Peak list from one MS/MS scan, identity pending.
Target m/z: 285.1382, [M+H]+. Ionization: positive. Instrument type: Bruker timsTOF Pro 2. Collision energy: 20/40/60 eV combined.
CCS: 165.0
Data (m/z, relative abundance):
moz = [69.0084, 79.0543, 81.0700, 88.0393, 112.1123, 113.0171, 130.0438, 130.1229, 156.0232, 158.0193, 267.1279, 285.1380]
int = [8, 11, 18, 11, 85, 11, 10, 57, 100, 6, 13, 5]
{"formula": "C12H20N4O2S", "smiles": "CCc1nnc(NC(=O)N(C)CC2(O)CCCC2)s1", "name": "3-(5-ethyl-1,3,4-thiadiazol-2-yl)-1-[(1-hydroxycyclopentyl)methyl]-1-methylurea"}
